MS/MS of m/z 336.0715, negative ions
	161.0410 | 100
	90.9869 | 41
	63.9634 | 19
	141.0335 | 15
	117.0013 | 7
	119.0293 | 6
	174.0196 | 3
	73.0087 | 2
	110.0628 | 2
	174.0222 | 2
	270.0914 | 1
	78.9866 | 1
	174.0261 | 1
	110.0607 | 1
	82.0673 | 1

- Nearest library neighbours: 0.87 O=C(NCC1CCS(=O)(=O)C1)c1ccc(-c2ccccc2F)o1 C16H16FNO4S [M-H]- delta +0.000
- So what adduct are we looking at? [M-H]-
- Identify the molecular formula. C16H16FNO4S
- Fragment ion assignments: 161.0410 C10H6FO-, 141.0335 C10H5O-, 117.0013 C4H5O2S-, 90.9869 C2H3O2S-, 63.9634 O2S-
- What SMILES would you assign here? O=C(NCC1CCS(=O)(=O)C1)c1ccc(-c2ccc(F)cc2)o1
- MS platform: Bruker timsTOF Pro 2
- Which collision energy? 40 eV
- CCS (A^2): 181.5
